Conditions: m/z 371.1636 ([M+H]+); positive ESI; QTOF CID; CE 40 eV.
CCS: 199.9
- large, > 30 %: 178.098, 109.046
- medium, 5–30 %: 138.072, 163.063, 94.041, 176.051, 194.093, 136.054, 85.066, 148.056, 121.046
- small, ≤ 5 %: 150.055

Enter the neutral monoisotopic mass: 370.1554. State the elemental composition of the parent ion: C18H20FN6O2+. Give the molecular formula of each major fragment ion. 194.093 C9H12N3O2+; 109.046 C7H6F+; 85.066 C5H9O+. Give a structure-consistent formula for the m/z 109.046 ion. C7H6F+. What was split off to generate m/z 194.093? C9H8FN3. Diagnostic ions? 109.046 = fluorobenzyl. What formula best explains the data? C18H19FN6O2. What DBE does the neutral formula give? 12. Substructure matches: amide, benzene ring, pyrazole, aryl fluoride. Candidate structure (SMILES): O=C(Nc1cnn(CC2CCCO2)c1)c1cn(Cc2cccc(F)c2)nn1. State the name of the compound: 1-[(3-fluorophenyl)methyl]-N-{1-[(oxolan-2-yl)methyl]-1H-pyrazol-4-yl}-1H-1,2,3-triazole-4-carboxamide.
